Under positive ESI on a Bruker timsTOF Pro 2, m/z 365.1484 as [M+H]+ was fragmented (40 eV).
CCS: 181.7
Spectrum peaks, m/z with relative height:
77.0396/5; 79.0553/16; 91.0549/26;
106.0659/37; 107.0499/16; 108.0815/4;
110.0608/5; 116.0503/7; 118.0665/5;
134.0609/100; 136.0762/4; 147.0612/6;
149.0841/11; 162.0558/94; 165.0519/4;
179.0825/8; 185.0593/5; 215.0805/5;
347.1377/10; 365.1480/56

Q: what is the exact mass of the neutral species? 364.1399. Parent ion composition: C19H20F3N2O2+. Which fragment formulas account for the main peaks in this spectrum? 347.1377 C19H18F3N2O+; 215.0805 C12H11N2O2+; 179.0825 C9H11N2O2+; 162.0558 C9H8NO2+; 136.0762 C8H10NO+. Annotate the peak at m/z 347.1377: C19H18F3N2O+. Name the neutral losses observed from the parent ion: H2O (water) to 347.1377. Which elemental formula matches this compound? C19H19F3N2O2. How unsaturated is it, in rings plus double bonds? 10. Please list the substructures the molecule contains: amide; benzene ring; pyridine; trifluoromethyl. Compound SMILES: O=C(NC(CCc1ccccc1)C(F)(F)F)c1cc(C2CC2)[nH]c(=O)c1.
